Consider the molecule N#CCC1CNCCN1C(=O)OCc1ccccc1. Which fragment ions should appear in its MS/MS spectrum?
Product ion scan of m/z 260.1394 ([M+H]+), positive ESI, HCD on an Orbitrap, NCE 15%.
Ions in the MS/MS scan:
```text
85.075, 0.060
91.054, 1.000
132.080, 0.045
216.150, 0.072
260.140, 0.202
```
